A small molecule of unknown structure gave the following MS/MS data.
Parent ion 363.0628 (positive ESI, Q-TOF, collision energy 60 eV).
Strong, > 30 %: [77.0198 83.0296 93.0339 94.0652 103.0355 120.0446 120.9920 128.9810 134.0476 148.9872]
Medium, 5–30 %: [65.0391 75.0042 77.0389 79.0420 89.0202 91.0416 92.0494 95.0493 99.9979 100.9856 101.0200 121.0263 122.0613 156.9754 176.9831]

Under [M+H]+, neutral M equals 363.0628 - 1.0073 = 362.0555 Da.
Tolerance 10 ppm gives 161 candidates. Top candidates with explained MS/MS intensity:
C13H11F4N4O2P -0.1 ppm, 100%
C13H12F2N2O8 -1.8 ppm, 100%
C9H8F6N6O3 -1.9 ppm, 98%
C14H13F3N2O4S +2.0 ppm, 100%
Fragment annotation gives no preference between C14H13F3N2O4S and C13H12F2N2O8; C14H13F3N2O4S is the formula (+2.0 ppm, RDBE 8).
Assigned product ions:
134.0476 C7H6N2O+, loss of C7H8F3O3S
121.0263 C5H4F3+, loss of C9H10N2O4S
103.0355 C5H5F2+, loss of C9H9FN2O4S
101.0200 C5H3F2+, loss of C9H11FN2O4S
93.0339 C6H5O+, loss of C8H9F3N2O3S
77.0389 C6H5+, loss of C8H9F3N2O4S; phenyl
77.0198 C3H3F2+, loss of C11H11FN2O4S
Likely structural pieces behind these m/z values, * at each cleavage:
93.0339 *Oc1ccccc1*
77.0389 *c1ccccc1*
Best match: COc1ccccc1-c1noc(C2CS(=O)(=O)CC2C(F)(F)F)n1 [C14H13F3N2O4S]
